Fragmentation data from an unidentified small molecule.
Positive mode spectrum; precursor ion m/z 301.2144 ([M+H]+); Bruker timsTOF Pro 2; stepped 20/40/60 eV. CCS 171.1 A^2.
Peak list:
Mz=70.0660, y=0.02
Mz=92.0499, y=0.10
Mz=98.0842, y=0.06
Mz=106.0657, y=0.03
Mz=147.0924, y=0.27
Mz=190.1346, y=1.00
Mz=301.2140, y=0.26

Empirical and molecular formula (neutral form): C16H24N6. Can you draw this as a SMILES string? CCn1c(C)nnc1CN1CCN(Cc2ccncc2)CC1.
